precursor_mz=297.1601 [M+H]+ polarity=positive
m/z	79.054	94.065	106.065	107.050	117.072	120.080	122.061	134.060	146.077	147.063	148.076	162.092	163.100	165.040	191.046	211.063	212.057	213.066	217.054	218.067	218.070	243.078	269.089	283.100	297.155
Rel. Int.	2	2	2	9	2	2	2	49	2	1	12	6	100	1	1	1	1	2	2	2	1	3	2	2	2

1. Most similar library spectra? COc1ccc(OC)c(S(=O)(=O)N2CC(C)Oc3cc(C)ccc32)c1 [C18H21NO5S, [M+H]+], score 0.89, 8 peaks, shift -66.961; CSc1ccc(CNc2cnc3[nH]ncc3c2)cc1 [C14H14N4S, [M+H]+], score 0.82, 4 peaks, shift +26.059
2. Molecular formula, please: C18H20N2O2
3. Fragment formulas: 163.100 C10H13NO+; 148.076 C9H10NO+; 134.060 C8H8NO+
4. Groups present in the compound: amide, aniline nitrogen, benzene ring
5. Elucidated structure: Cc1ccc2c(c1)OC(C)CN2Cc1ccc(C(N)=O)cc1
6. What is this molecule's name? 4-[(2,7-dimethyl-3,4-dihydro-2H-1,4-benzoxazin-4-yl)methyl]benzamide
7. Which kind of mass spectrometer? Bruker timsTOF Pro 2
8. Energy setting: stepped 20/40/60 eV
9. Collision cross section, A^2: 164.1
